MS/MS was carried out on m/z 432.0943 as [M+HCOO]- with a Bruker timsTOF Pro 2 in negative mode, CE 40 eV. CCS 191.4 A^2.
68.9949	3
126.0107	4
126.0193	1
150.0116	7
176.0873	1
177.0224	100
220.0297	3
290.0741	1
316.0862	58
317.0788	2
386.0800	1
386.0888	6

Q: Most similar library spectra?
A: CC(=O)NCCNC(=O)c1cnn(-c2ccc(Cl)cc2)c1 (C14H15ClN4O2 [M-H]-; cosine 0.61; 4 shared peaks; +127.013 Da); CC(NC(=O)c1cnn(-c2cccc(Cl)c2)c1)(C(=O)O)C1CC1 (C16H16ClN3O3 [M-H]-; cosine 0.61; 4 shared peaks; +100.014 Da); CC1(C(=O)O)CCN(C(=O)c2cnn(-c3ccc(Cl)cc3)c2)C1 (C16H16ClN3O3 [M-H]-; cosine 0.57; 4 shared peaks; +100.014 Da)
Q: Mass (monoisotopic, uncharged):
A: 387.0961
Q: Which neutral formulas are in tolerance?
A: C17H17ClF3N3O2 (-0.1 ppm), C15H16F3N5O2S (-4.1 ppm), C10H19F5N3O5P (-5.6 ppm), C21H11F2N5O (+7.6 ppm), C9H20F3N3O8S (+9.8 ppm); 148 CHNOPSFCl formulas within 10 ppm
Q: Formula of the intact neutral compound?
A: C17H17ClF3N3O2
Q: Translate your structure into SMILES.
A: O=C(c1cnn(-c2cccc(Cl)c2)c1)N1CCCC(O)(C(F)(F)F)CC1
